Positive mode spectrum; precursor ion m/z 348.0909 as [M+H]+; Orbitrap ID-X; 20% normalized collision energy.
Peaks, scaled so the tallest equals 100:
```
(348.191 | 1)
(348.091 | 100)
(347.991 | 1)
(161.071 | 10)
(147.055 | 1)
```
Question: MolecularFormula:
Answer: C17H15ClFN3O2
Question: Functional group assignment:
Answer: amide; benzene ring; furan; pyrazole; aryl fluoride; aryl chloride
Question: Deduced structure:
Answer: Cn1nccc1-c1ccc(CNC(=O)Cc2c(F)cccc2Cl)o1
